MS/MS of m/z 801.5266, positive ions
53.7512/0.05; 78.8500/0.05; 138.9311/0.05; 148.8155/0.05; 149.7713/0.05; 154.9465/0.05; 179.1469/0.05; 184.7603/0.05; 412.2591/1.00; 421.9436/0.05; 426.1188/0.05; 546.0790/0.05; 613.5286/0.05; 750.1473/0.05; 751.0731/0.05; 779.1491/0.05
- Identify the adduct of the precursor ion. [2M+Na]+
- So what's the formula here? C22H35N3O3
- Which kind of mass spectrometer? Bruker timsTOF Pro 2
- CE: 60 eV
- CCS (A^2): 274.4
